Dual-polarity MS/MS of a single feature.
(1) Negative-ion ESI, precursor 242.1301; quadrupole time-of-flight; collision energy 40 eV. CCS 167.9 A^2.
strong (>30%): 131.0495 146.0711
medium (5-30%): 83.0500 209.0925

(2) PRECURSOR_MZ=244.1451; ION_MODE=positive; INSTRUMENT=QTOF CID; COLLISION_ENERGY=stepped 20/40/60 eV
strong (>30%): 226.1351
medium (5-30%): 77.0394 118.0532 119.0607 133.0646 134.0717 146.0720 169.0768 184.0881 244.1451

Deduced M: 243.1374 from 242.1301 as [M-H]-, 243.1378 from 244.1451 as [M+H]+.
{"formula": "C14H17N3O", "fragments": "from the [M+H]+ precursor, 226.1351 C14H16N3+; 184.0881 C11H10N3+; 146.0720 C8H8N3+; 134.0717 C7H8N3+; 118.0532 C7H6N2+", "smiles": "OC1(C2CC2)CCN(c2nc3ccccc3[nH]2)C1"}
